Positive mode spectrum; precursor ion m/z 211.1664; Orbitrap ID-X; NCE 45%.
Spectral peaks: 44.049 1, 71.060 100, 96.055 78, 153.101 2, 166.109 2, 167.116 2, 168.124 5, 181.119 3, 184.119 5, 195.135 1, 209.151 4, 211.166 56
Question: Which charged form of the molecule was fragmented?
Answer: [M+H]+
Question: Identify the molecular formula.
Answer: C9H18N6
Question: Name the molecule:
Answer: altretamine
Question: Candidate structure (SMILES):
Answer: CN(C)c1nc(N(C)C)nc(N(C)C)n1
